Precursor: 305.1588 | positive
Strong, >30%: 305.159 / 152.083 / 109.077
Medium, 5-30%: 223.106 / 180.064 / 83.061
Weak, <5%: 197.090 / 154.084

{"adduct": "[M+H]+", "neutral_mass": "304.1511", "formula": "C13H19F3N4O", "fragments": "180.064 C7H9F3NO+, 152.083 C7H10N3O+, 83.061 C4H7N2+", "smiles": "CC(NC(=O)N1CCC(C(F)(F)F)CC1)c1cnn(C)c1", "instrument": "Bruker timsTOF Pro 2", "collision_energy": "20 eV", "ccs": "173.3"}
